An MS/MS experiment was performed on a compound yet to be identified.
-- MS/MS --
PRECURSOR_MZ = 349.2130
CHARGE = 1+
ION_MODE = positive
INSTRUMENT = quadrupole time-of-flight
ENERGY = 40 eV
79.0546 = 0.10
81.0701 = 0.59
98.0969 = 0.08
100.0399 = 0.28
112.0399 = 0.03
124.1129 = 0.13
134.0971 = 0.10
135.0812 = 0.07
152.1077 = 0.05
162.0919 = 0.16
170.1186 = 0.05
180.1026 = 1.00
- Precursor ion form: [M+H]+
- MONOISOTOPIC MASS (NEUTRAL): 348.2049
- Formula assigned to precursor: C19H29N2O4+
- The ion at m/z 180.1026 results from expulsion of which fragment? C9H15NO2
- Formula: C19H28N2O4
- Calc. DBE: 7
- Substructure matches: carboxylic acid; amide; pyrrolidine
- Annotation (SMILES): CC(C)(C)c1cnc(CCC(=O)N2C(C(=O)O)CC3CCCCC32)o1
